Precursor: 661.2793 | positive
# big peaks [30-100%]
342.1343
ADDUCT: [2M+Na]+
FORMULA: C15H18FN5O2
INSTRUMENT: Bruker timsTOF Pro 2
COLLISION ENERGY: 40 eV
CCS: 271.3
